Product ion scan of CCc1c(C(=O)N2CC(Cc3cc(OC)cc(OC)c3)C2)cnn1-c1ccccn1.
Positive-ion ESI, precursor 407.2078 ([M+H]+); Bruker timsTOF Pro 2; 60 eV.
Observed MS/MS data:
78.034:787 105.045:103 117.057:92 119.061:89 131.060:267 132.067:114 133.071:116 143.072:180 145.040:70 145.077:999 155.061:350 157.064:241 161.061:117 170.072:80 171.080:120 172.088:543 173.071:127 185.059:95 200.082:704
CCS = 194.2
